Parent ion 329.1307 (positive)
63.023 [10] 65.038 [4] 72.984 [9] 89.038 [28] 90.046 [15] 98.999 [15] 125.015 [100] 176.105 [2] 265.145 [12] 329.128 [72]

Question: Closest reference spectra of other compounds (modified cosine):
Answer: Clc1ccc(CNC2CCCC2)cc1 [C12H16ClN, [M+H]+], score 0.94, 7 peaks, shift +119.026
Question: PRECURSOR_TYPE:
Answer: [M+H]+
Question: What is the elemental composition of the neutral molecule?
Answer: C18H20N2O2S
Question: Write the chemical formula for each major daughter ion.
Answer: 65.038 C5H5+; 63.023 C5H3+
Question: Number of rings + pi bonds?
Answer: 10
Question: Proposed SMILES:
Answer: S=C(NCC1CCCO1)Nc1ccc(Oc2ccccc2)cc1
Question: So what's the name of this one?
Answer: 1-(4-phenoxyphenyl)-3-(tetrahydrofuran-2-ylmethyl)thiourea
Question: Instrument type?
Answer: Orbitrap ID-X, MSn scans merged into one pseudo-MS2
Question: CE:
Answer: NCE 20/40/45/60 merged
